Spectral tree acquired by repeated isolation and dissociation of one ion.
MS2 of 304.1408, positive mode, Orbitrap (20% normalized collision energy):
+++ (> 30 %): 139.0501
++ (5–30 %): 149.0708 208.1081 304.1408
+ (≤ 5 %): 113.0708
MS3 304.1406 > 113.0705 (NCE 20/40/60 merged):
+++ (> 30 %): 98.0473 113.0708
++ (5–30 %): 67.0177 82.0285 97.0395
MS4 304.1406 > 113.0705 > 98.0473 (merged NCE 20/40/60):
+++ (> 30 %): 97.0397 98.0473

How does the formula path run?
C14H18N5O3+ -(C9H9N3O2)-> C5H9N2O+ -(CH3)-> C4H6N2O+
Adduct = [M+H]+
Formula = C14H17N5O3
Smiles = COc1nn(C)cc1C(=O)N1CCC(Oc2cccnn2)C1
